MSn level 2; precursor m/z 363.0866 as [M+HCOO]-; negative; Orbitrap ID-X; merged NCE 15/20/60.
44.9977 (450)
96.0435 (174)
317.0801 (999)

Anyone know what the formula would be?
C15H15ClN4O2
Candidate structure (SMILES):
COc1ccc(-c2ccc(CNc3n[nH]c(C)n3)o2)cc1Cl
Name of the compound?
N-{[5-(3-chloro-4-methoxyphenyl)-2-furyl]methyl}-N-(5-methyl-1H-1,2,4-triazol-3-yl)amine
